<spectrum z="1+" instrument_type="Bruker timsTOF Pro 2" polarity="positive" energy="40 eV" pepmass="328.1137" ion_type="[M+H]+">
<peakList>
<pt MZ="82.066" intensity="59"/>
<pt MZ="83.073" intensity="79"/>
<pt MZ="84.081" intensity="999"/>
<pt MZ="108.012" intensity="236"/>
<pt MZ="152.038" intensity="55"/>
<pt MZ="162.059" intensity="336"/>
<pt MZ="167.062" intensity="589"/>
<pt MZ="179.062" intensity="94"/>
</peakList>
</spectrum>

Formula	C14H18FN3O3S
Diagnostic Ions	84.081 = tetrahydropyridinium (piperidine type)
Groups	sulfonamide, benzene ring, piperidine, aryl fluoride
Smiles	CN(c1nc2c(F)cccc2o1)C1CCN(S(C)(=O)=O)CC1
